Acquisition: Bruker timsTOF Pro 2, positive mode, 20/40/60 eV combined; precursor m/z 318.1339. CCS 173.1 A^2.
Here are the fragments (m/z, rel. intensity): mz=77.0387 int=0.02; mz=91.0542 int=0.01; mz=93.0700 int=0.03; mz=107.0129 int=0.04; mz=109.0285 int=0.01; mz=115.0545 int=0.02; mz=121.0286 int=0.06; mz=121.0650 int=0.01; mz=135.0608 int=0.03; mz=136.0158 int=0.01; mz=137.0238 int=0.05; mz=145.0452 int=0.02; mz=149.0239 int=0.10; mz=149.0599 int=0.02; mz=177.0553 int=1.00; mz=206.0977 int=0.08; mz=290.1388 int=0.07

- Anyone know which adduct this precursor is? [M+H-NH3]+
- Empirical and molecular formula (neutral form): C17H22N2O5
- SMILES: COCC1(C(N)=O)CCCN1C(=O)c1ccc2c(c1)OCCCO2
- Compound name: 1-(3,4-dihydro-2H-1,5-benzodioxepine-7-carbonyl)-2-(methoxymethyl)pyrrolidine-2-carboxamide
